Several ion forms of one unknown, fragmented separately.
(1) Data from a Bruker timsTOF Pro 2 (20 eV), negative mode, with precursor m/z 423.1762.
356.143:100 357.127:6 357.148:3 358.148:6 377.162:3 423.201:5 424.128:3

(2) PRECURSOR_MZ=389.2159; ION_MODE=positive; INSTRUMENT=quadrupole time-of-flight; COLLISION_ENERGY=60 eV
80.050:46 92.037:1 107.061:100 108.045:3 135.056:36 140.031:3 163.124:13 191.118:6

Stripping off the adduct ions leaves 388.2068 from 423.1762 as [M+Cl]-; 388.2086 from 389.2159 as [M+H]+.
Based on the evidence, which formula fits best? C21H26F2N4O. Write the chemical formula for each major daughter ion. from the [M+Cl]- precursor, 356.143 C19H18F2N4O-. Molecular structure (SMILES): c1cc(F)cc(F)c1N1CCC(NC(=O)c2cnn(CC(C)C)c2C2CC2)C1.
